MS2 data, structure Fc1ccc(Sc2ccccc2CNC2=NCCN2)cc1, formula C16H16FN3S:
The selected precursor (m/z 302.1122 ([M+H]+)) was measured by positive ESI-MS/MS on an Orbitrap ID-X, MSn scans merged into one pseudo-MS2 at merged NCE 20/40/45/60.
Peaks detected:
+ (0-5%): m/z 163.054, 169.065, 170.053, 171.060, 182.053, 184.068, 202.025
++ (5-30%): m/z 195.026, 217.048
+++ (30-100%): m/z 183.060, 215.033, 302.112
